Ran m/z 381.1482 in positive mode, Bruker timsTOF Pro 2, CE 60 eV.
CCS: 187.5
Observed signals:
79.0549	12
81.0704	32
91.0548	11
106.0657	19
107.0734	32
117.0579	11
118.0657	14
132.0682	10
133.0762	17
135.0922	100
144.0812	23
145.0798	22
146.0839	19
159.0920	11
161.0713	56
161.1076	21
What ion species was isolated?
[M+H]+
Molecular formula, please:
C18H24N2O5S
What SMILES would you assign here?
Cc1ccc(NC(=O)C2CCCC(C(=O)O)C2)cc1N1CCCS1(=O)=O
